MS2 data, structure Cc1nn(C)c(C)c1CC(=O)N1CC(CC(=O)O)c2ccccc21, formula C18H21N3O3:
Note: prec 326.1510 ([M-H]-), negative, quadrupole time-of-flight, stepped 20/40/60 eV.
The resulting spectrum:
Intermediate (5-30%): 116.0505, 132.0818, 146.0613, 149.0724, 282.1614
Dominant (>30%): 130.0661, 176.0721, 326.1512
